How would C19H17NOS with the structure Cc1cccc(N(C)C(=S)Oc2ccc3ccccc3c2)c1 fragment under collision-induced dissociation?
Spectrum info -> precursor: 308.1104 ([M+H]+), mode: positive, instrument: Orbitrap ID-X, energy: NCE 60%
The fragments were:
65.0384/10%, 91.0540/100%, 93.0697/10%, 109.0646/33%, 120.0807/93%, 123.0262/43%, 149.0294/29%, 164.0529/23%
